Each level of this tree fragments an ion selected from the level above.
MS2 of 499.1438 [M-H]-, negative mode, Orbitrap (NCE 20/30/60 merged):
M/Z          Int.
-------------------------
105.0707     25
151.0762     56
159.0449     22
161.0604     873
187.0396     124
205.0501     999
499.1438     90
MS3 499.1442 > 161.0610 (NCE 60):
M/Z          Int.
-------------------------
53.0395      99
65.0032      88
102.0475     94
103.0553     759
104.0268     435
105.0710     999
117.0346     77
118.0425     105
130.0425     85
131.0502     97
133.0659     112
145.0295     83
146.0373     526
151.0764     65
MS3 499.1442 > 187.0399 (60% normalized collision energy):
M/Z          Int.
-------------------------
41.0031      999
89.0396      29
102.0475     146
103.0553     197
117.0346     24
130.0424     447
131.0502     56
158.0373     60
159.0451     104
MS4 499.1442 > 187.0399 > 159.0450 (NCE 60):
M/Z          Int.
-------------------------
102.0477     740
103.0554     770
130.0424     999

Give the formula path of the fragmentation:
C22H27O13- -(C12H18O11)-> C10H9O2-
C22H27O13- -(C11H20O10)-> C11H7O3- -(CO)-> C10H7O2-
Q: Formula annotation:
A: C22H28O13
Q: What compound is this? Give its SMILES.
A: O=C(O)CCc1cc2ccoc2cc1OC1OC(COC2OCC(O)(CO)C2O)C(O)C(O)C1O
